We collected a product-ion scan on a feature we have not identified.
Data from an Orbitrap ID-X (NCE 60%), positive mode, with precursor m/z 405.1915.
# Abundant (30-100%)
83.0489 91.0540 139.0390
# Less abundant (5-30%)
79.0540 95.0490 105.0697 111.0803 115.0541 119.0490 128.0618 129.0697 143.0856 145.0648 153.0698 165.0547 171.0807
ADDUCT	[M+H]+
FORMULA	C22H28O7
SMILES	COc1cc(=O)oc(C=CC=CC=CC2OC3OC(C)C(C)(O)C3(C)C2O)c1C
NAME	Asteltoxin C
